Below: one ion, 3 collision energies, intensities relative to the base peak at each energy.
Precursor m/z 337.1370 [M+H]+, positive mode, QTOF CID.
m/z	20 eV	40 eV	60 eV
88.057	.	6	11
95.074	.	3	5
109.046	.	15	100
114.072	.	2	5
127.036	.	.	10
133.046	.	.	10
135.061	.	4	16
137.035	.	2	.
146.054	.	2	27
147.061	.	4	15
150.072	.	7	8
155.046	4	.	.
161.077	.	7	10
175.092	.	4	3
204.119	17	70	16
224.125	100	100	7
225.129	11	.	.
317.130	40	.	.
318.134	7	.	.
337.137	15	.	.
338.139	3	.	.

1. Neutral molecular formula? C17H18F2N2O3
2. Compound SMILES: O=C(O)c1coc(CN2CCC(C(F)c3ccccc3F)CC2)n1
